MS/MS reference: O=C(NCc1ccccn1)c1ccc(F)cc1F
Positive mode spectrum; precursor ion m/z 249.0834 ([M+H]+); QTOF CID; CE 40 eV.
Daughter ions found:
92.0496:186[C6H6N+] 113.0200:259[C6H3F2+] 141.0151:999[C7H3F2O+]
CCS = 150.1
